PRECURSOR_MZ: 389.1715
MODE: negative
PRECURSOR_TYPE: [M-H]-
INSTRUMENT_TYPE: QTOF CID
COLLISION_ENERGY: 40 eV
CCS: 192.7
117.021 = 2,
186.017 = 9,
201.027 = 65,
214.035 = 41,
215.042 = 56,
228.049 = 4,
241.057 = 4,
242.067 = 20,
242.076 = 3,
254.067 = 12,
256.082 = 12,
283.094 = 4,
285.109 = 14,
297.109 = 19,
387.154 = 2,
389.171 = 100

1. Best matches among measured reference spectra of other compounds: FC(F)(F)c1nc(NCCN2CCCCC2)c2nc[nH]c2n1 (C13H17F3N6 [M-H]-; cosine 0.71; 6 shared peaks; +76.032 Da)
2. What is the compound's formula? C19H21F3N6
3. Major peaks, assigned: 297.109 C12H12F3N6-; 285.109 C11H12F3N6-; 283.094 C11H10F3N6-; 256.082 C10H9F3N5-; 254.067 C10H7F3N5-; 242.067 C9H7F3N5-; 228.049 C8H5F3N5-; 214.035 C7H3F3N5-
4. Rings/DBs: 11
5. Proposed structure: FC(F)(F)c1nc(NCC2CCN(CCc3ccccc3)C2)c2nc[nH]c2n1
